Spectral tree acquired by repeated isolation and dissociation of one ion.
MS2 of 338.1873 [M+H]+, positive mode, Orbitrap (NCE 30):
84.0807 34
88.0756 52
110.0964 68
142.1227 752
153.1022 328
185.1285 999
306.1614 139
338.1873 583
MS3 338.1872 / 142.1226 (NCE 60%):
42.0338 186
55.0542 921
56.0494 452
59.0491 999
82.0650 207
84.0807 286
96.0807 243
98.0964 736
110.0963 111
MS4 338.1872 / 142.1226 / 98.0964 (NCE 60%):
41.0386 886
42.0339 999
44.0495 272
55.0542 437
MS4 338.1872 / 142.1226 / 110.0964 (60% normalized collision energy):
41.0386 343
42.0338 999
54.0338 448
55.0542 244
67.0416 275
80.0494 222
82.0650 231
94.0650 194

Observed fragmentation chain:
C17H25FN3O3+, minus C9H9FN2O2 gives C8H16NO+, minus C2H4O gives C6H12N+
C17H25FN3O3+, minus C9H9FN2O2 gives C8H16NO+, minus CH4O gives C7H12N+
1. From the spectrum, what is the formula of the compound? C17H24FN3O3
2. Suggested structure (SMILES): COCCN1CCC(NC(=O)C(=O)Nc2ccc(C)cc2F)CC1
